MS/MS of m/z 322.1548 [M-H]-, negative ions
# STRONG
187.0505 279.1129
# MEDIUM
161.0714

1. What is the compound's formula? C19H21N3O2
2. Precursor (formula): C19H20N3O2-
3. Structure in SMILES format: CNCCc1ccccc1C(=O)Nc1ccc2c(c1)CCC(=O)N2
4. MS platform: Orbitrap ID-X
5. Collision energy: NCE 45%
